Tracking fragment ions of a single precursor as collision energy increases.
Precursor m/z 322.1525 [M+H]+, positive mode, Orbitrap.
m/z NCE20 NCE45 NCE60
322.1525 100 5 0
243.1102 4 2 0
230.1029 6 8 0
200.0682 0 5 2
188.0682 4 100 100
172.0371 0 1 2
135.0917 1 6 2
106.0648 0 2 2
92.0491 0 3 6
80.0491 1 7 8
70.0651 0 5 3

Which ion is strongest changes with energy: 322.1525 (C17H19F3N3+) at the low end, 188.0682 (C9H9F3N+) at the high end.
Formula: C17H18F3N3
Smiles: FC(F)(F)c1cccc(N2CCN(Cc3ccncc3)CC2)c1
